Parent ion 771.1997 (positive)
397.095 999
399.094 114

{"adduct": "[2M+Na]+", "formula": "C17H18N4O4S", "instrument": "Bruker timsTOF Pro 2", "collision_energy": "stepped 20/40/60 eV", "ccs": "259.7"}
